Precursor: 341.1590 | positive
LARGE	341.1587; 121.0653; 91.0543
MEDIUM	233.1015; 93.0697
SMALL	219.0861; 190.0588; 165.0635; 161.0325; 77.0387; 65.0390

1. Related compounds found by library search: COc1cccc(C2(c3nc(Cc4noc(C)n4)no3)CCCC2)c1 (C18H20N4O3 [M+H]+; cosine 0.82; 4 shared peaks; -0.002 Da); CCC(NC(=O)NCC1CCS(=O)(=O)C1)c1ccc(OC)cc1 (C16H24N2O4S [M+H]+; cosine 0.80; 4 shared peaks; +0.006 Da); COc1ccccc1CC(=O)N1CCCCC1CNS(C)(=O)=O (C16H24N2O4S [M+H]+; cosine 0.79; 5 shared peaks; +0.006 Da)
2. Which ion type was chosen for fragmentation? [M+H]+
3. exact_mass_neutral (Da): 340.1511
4. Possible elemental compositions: C16H19F3N4O (+1.8 ppm), C10H21FN6O6 (+3.1 ppm), C10H24N6O5S (-3.4 ppm), C11H26ClN6O2P (-7.7 ppm); 49 CHNOPSFCl formulas within 10 ppm
5. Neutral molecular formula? C16H19F3N4O
6. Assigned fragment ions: 233.1015 C9H12F3N4+, 121.0653 C8H9O+, 91.0543 C7H7+
7. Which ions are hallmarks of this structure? 91.0543 = benzyl/tropylium, 77.0387 = phenyl
8. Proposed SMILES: COc1ccccc1CN(C)c1nc(N(C)C)cc(C(F)(F)F)n1
9. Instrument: Bruker timsTOF Pro 2
10. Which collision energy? 20/40/60 eV combined
11. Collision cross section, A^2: 169.7
